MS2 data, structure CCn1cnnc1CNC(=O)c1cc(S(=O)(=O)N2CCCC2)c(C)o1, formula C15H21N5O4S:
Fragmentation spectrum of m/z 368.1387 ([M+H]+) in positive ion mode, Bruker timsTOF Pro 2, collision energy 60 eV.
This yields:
70.0400[0.10] "C2H4N3+"
70.0657[0.19] "C4H8N+"
82.0403[0.42] "C3H4N3+"
97.0284[0.11]
98.0719[0.20] "C4H8N3+"
108.0813[0.29]
109.0290[0.29] "C6H5O2+"
110.0718[1.00] "C5H8N3+"
111.0793[0.24]
122.0604[0.11] "C7H8NO+"
123.0087[0.11]
125.0239[0.71]
144.9960[0.15] "C5H5O3S+"
150.0919[0.12]
172.9909[0.67] "C6H5O4S+"
242.0491[0.09]
Ion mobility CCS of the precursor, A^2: 196.0
